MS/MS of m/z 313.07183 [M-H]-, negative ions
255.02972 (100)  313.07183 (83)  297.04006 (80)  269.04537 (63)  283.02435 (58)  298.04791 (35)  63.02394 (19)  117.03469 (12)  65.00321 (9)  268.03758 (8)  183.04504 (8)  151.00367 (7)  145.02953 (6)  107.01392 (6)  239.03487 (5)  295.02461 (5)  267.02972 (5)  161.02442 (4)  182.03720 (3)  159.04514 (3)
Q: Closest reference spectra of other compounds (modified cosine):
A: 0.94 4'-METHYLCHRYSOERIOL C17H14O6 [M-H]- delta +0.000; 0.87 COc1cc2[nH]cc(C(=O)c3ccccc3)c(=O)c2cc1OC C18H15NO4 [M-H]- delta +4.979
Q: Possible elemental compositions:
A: C17H14O6 (+0.2 ppm), C11H15N4O5P (+3.5 ppm), C9H12FN8O2P (-4.4 ppm), C12H23ClO3S2 (+4.4 ppm); 35 CHNOPSFCl formulas within 5 ppm
Q: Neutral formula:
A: C17H14O6
Q: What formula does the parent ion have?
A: C17H13O6-
Q: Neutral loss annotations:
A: CH3 (a methyl radical) to 298.04791
Q: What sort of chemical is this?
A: Phenylpropanoids and polyketides > Flavonoids
Q: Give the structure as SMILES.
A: COc1cc(O)c2c(=O)cc(-c3ccc(O)c(OC)c3)oc2c1
Q: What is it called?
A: Velutin
Q: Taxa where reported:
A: Lethedon tannensis, Artemisia gmelinii, among others
Q: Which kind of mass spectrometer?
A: Orbitrap ID-X, MSn scans merged into one pseudo-MS2
Q: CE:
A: stepped or merged NCE 20/40/45/60
